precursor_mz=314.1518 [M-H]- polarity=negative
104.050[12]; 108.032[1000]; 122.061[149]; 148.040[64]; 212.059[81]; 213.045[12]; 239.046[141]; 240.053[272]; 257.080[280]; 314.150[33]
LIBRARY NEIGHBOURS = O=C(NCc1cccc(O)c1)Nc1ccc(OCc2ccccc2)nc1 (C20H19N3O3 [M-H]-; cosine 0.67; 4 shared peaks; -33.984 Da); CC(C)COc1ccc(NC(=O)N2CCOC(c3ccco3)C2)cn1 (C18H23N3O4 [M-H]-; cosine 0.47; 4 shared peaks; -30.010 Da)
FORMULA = C17H21N3O3
FRAGMENTS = 257.080 C13H11N3O3-, 122.061 C7H8NO-, 108.032 C5H4N2O-
SMILES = Cc1cc(C)c(C(=O)Nc2ccc(OCC(C)C)nc2)c(=O)[nH]1
INSTRUMENT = Bruker timsTOF Pro 2
COLLISION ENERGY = 40 eV
CCS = 185.3
